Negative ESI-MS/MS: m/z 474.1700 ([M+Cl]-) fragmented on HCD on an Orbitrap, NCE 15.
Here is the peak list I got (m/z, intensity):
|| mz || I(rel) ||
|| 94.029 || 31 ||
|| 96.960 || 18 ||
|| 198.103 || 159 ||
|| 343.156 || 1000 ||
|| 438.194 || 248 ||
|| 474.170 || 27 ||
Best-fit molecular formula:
C26H25N5O2
What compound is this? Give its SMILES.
O=C(Nc1cc(C2CC2)nn1-c1ccccc1)NC(Cn1ccccc1=O)c1ccccc1
